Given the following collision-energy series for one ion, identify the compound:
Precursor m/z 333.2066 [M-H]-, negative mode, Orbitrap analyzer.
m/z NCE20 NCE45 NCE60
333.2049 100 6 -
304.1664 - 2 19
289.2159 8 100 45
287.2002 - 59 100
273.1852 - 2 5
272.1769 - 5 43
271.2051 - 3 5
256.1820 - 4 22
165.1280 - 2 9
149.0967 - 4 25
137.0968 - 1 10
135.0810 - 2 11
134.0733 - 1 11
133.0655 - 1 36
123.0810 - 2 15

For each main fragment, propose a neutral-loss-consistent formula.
304.1664 C18H24O4-; 289.2159 C19H29O2-; 287.2002 C19H27O2-; 272.1769 C18H24O2-; 256.1820 C18H24O-; 149.0967 C10H13O-; 135.0810 C9H11O-; 134.0733 C9H10O-
Give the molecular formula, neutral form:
C20H30O4
Into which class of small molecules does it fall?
Organoheterocyclic compounds > Naphthofurans
Proposed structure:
C1CC(O)C2(C)C3CC4(O)OC(=O)C=C4C(C)C3CCC2C1(C)C
